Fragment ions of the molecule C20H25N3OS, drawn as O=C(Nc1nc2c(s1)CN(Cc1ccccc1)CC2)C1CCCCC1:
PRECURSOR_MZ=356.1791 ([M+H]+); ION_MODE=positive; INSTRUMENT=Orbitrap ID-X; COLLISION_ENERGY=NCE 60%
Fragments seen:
55.0540:8% [C4H7+]
83.0851:44% [C6H11+]
91.0538:100% [C7H7+]
120.0805:9% [C8H10N+]
127.0320:83% [C5H7N2S+]
